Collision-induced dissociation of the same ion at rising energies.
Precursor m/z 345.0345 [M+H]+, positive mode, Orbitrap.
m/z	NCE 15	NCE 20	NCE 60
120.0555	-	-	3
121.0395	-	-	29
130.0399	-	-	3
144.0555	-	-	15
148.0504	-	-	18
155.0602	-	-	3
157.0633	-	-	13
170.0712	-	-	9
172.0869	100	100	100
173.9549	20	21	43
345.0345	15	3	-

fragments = 173.9549 C5H5BrNO+; 172.0869 C10H10N3+; 157.0633 C9H7N3+; 144.0555 C8H6N3+
formula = C15H13BrN4O
smiles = C1(Oc2ccncc2Br)CCN(c2cccc(C#N)n2)C1
